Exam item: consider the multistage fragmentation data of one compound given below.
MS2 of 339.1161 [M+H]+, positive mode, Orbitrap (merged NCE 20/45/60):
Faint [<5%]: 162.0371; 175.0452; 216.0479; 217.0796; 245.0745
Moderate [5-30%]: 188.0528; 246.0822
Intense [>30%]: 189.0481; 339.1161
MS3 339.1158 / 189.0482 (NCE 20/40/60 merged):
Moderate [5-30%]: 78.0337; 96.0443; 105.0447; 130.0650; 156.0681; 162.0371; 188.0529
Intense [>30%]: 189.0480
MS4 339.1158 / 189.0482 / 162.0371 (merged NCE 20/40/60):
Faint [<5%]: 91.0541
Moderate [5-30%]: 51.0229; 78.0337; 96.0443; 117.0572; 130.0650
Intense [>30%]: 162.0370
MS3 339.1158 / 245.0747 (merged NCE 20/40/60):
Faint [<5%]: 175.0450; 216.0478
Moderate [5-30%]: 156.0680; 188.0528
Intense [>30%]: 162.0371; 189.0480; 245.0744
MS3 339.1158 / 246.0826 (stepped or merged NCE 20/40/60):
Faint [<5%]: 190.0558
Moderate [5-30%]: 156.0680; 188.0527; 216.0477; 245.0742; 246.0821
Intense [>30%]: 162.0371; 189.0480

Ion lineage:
C19H19N2O2S+, minus C9H10O2 gives C10H9N2S+, minus CHN gives C9H8NS+
C19H19N2O2S+, minus C6H6O gives C13H13N2OS+
C19H19N2O2S+, minus C6H5O gives C13H14N2OS+
FORMULA: C19H18N2O2S
SMILES: CC(Oc1ccccc1)C(=O)NCc1ccnc(-c2ccsc2)c1
